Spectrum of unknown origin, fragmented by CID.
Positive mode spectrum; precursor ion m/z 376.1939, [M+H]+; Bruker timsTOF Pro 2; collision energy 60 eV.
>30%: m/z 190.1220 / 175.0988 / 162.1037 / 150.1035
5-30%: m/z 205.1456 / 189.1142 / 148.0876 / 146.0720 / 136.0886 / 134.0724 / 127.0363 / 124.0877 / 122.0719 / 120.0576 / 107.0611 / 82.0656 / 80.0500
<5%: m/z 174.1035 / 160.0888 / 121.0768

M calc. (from [M+H]+): 376.1939 - 1.0073 = 375.1866 Da
57 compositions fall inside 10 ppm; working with C19H23F2N5O (-1.2 ppm; RDBE 10).
The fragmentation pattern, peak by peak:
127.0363 C7H5F2+, loss of C12H19N5O
82.0656 C5H8N+, loss of C14H16F2N4O
80.0500 C5H6N+, loss of C14H18F2N4O
Substructures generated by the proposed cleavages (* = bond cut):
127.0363 *Cc1cc(F)cc(F)c1
Pretty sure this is O=C(CN1CCN(c2cc(C3CC3)n[nH]2)CC1)NCc1cc(F)cc(F)c1 - formula checks out as C19H23F2N5O.
